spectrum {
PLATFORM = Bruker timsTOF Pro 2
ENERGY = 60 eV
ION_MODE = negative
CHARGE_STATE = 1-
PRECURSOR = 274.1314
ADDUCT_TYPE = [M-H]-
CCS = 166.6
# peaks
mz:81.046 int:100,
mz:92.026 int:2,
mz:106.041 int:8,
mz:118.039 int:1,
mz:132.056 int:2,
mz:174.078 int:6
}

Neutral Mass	275.1382
Precursor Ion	C13H16N5O2-
Fragments	174.078 C8H8N5-, 106.041 C5H4N3-, 81.046 C4H5N2-
Formula	C13H17N5O2
Rdbe	8
Groups	alcohol; imidazole
Smiles	Cc1nccn1-c1cncc(NCC2(O)CCOC2)n1
